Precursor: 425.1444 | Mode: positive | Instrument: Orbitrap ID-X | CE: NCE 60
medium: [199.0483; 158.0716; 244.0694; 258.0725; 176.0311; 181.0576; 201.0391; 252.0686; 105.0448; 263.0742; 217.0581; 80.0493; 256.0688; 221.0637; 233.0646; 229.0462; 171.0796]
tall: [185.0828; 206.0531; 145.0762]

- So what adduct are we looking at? [M+H]+
- Which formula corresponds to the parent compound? C20H15F3N8
- Functional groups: benzene ring; pyrazole; aryl fluoride
- What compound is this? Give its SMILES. Cn1cc2cc(C(F)(F)c3nnc4ccc(-c5cnn(C6CC6)c5)nn34)c(F)cc2n1
- Identify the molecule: Bozitinib
